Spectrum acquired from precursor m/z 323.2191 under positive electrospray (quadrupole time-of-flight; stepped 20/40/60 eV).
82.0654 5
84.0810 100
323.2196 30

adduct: [M+H]+
formula: C15H26N6O2
fragments: 84.0810 C5H10N+; 82.0654 C5H8N+
smiles: CN(C)c1noc(CN2CCN(C(=O)C3CCCN3C)CC2)n1
